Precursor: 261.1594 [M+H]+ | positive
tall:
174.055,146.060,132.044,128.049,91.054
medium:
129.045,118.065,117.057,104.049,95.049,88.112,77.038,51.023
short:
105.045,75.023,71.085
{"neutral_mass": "260.1525", "candidate_formulas": "C15H20N2O2 (-1.4 ppm), C10H21ClN6 (+1.9 ppm), C10H20F4N2O (+3.6 ppm); 5 CHNOPSFCl formulas within 5 ppm", "formula": "C15H20N2O2", "fragments": "174.055 C10H8NO2+; 146.060 C9H8NO+; 128.049 C9H6N+; 118.065 C8H8N+; 88.112 C5H14N+", "smiles": "CC(C)CCNC(C(=O)O)c1c[nH]c2ccccc12", "instrument": "Orbitrap ID-X, MSn scans merged into one pseudo-MS2", "collision_energy": "stepped or merged NCE 15/20/40/60"}
